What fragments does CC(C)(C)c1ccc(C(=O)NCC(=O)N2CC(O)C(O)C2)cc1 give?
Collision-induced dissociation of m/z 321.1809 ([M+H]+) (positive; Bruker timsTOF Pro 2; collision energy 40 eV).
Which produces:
[86.0610, 2] [C4H8NO+] / [104.0717, 18] [C4H10NO2+] / [118.0784, 2] [C9H10+] / [133.1018, 2] [C10H13+] / [146.0733, 6] [C10H10O+] / [161.0973, 100] [C11H13O+]
